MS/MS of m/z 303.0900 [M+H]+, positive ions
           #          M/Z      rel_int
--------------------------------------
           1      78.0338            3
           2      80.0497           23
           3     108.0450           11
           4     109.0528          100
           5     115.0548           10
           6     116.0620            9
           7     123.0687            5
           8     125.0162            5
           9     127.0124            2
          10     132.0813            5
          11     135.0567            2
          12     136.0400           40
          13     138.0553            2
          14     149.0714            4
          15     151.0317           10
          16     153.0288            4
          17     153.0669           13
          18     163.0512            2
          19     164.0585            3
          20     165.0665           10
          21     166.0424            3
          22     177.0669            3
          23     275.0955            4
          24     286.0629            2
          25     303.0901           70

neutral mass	302.0822
formula	C16H15ClN2O2
fragments	151.0317 C9H8Cl+; 136.0400 C7H6NO2+; 115.0548 C9H7+; 108.0450 C6H6NO+; 80.0497 C5H6N+
diagnostic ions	125.0162 = chlorobenzyl
smiles	Cn1ccc(C(=O)NC2CC2c2cccc(Cl)c2)cc1=O
name	N-[2-(3-chlorophenyl)cyclopropyl]-1-methyl-2-oxo-1,2-dihydropyridine-4-carboxamide
instrument	Bruker timsTOF Pro 2
collision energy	stepped 20/40/60 eV
ccs	163.4
